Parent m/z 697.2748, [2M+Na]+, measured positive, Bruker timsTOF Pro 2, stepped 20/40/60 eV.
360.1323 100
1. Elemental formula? C19H19N3O3
2. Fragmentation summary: 360.1323 C19H19N3NaO3+
